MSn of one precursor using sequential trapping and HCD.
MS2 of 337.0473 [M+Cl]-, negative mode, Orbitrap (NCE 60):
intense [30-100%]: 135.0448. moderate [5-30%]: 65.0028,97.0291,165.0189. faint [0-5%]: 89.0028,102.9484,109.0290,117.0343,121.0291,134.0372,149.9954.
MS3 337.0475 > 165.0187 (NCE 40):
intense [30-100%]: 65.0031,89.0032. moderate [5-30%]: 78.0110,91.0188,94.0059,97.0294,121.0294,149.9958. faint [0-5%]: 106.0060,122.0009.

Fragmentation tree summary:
C16H14ClO6- -(C8H9ClO2)-> C8H5O4-
formula	C16H14O6
smiles	COc1cc(O)c2c(c1)OC(c1cc(O)cc(O)c1)CC2=O
name	Blumeatin
reported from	Vitex agnus-castus, Dodonaea viscosa
